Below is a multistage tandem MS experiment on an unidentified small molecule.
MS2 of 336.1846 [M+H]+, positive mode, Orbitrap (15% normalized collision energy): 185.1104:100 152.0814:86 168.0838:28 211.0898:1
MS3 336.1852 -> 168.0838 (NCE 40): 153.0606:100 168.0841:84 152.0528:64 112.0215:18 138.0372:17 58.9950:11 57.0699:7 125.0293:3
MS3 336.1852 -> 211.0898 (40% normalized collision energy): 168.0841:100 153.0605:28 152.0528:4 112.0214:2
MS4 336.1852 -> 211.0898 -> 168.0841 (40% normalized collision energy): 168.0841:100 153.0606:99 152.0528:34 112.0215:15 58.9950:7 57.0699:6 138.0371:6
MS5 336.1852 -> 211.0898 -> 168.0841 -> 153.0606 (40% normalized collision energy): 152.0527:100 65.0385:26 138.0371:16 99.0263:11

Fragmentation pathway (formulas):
C16H26N5OS+ -(C7H12N4O)-> C9H14NS+
C16H26N5OS+ -(C6H11N3)-> C10H15N2OS+ -(CHNO)-> C9H14NS+ -(CH3)-> C8H11NS+
Formula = C16H25N5OS
Smiles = CCc1cc(NC(=O)NC(C)c2nc(C(C)(C)C)cs2)n(C)n1
